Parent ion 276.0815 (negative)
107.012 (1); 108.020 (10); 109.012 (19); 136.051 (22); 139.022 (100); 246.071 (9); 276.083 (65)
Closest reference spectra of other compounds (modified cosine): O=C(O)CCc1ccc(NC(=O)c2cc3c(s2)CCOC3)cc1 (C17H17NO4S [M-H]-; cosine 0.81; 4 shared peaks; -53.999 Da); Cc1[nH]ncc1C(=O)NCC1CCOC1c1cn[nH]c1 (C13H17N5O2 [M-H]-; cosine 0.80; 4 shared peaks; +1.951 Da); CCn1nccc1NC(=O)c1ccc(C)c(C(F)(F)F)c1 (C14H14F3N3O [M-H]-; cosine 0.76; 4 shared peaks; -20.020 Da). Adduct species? [M-H]-. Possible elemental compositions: C7H14F3N3O5 (+0.8 ppm), C13H15N3O2S (+1.0 ppm), C12H17ClFNO3 (+2.4 ppm), C6H18ClFN5O2P (+6.2 ppm); 32 CHNOPSFCl formulas within 10 ppm. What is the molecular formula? C13H15N3O2S. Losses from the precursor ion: CH2O (formaldehyde) to 246.071. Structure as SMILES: CCn1cc(NC(=O)c2cc3c(s2)CCOC3)cn1. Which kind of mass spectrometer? Bruker timsTOF Pro 2. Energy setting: 20 eV. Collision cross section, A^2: 171.4.
